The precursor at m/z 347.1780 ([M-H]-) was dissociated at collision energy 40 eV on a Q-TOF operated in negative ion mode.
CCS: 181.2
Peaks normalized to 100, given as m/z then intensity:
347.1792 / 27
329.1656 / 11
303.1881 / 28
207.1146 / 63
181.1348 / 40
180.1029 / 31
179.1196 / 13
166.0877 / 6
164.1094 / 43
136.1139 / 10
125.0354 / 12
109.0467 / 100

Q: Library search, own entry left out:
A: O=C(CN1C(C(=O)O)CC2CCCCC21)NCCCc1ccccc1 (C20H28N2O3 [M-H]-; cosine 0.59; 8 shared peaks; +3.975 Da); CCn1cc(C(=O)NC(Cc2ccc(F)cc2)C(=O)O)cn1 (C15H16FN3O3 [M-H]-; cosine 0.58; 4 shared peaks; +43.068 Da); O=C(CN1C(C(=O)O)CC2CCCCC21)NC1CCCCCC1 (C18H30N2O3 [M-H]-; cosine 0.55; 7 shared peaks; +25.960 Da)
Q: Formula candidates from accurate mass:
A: C11H27ClF2N6O2 (+0.2 ppm), C19H25FN2O3 (+1.0 ppm), C14H28F4N2OS (-1.6 ppm), C17H27F3N2S (+1.6 ppm); 38 CHNOPSFCl formulas within 10 ppm
Q: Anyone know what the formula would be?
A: C19H25FN2O3
Q: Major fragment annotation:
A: 303.1881 C18H24FN2O-; 181.1348 C10H17N2O-; 180.1029 C10H14NO2-; 125.0354 C5H5N2O2-; 109.0467 C7H6F-
Q: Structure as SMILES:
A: O=C(CN1C(C(=O)O)CC2CCCCC21)NCCc1ccc(F)cc1
